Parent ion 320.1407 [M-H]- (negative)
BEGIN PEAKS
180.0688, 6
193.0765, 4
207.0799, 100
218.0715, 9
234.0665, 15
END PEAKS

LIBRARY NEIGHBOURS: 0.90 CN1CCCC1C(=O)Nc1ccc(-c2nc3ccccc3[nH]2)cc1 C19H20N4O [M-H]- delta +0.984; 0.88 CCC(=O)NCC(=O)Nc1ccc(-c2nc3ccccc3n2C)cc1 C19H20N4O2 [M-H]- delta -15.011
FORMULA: C19H19N3O2
PRECURSOR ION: C19H18N3O2-
SMILES: O=C(Nc1ccc2[nH]c(-c3ccccc3)nc2c1)C1CCCOC1
INSTRUMENT: Bruker timsTOF Pro 2
COLLISION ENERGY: 60 eV
CCS: 183.8
